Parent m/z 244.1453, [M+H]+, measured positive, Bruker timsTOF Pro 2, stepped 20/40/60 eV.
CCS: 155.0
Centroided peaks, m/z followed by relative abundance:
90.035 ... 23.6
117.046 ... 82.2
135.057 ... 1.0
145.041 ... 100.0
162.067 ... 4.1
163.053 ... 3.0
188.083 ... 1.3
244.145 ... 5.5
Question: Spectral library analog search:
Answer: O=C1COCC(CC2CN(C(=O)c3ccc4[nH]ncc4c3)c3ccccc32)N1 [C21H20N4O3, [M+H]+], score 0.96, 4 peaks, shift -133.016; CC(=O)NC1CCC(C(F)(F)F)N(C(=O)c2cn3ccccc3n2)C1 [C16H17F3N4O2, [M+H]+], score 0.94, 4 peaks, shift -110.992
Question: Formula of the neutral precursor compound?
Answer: C14H17N3O
Question: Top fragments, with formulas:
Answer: 162.067 C8H8N3O+; 145.041 C8H5N2O+; 117.046 C7H5N2+; 90.035 C6H4N+
Question: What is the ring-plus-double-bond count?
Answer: 8
Question: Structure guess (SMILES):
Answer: CC1(C)CC1(C)NC(=O)c1cc2cccn2cn1
